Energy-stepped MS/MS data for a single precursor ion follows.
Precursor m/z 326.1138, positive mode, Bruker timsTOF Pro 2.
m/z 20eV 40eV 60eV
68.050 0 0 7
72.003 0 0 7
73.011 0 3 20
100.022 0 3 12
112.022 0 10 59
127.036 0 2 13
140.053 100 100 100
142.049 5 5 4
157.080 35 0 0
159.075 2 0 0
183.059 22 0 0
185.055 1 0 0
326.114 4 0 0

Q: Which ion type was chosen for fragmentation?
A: [M+H]+
Q: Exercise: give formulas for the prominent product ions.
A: 183.059 C8H11N2OS+; 157.080 C7H13N2S+; 140.053 C7H10NS+; 127.036 C7H5F2+; 112.022 C5H6NS+; 100.022 C4H6NS+
Q: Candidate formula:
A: C15H17F2N3OS
Q: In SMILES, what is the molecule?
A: CCC(NC(=O)NCc1cc(F)cc(F)c1)c1nc(C)cs1
Q: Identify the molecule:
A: 1-[(3,5-difluorophenyl)methyl]-3-[1-(4-methyl-1,3-thiazol-2-yl)propyl]urea
